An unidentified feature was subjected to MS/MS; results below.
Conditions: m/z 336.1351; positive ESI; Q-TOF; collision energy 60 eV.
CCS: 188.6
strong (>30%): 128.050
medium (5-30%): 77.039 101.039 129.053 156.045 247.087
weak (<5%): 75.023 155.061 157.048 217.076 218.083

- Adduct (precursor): [M+H]+
- Exercise: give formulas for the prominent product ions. 156.045 C10H6NO+; 128.050 C9H6N+; 101.039 C8H5+
- Which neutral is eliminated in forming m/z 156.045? C9H12N2O2
- what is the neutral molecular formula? C19H17N3O3
- How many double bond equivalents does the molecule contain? 13
- Functional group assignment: amide, benzene ring, pyridine
- Structure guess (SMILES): NC(=O)CCOc1ccc(NC(=O)c2cccc3cccnc23)cc1
- Which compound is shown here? N-[4-(2-carbamoylethoxy)phenyl]quinoline-8-carboxamide
